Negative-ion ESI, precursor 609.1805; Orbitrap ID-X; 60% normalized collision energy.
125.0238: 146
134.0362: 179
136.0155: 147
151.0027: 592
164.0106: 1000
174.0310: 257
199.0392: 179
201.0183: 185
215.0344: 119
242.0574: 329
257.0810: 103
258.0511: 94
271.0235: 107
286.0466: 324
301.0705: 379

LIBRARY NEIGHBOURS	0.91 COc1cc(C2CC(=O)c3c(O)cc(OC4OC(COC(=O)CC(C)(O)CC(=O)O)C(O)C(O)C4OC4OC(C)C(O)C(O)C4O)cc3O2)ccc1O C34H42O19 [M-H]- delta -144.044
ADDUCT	[M-H]-
CANDIDATE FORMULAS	C35H31ClN2O6 (+1.2 ppm), C30H37Cl2F5OS (+2.5 ppm), C24H38F4O9S2 (-2.6 ppm), C28H34O15 (-3.3 ppm); 443 CHNOPSFCl formulas within 5 ppm
FORMULA	C28H34O15
FRAGMENTS	301.0705 C16H13O6-; 286.0466 C15H10O6-; 242.0574 C14H10O4-; 164.0106 C8H4O4-; 151.0027 C7H3O4-
RDBE	12
GROUPS	ketone, phenol, alcohol, methoxy, glycoside, benzene ring
NAME	hesperidin
SMILES	COc1ccc(C2CC(=O)c3c(O)cc(OC4OC(COC5OC(C)C(O)C(O)C5O)C(O)C(O)C4O)cc3O2)cc1O
MAIN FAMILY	Rutaceae
